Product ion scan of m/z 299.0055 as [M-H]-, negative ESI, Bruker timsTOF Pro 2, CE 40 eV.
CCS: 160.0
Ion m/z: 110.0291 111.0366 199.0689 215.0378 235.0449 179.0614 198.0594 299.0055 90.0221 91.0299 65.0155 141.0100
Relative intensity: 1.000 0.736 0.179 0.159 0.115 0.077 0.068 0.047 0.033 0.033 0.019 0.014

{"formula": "C12H10ClFN2O2S", "smiles": "c1(Cl)ccc(C)cc1S(=O)(=O)Nc1ccncc1F"}
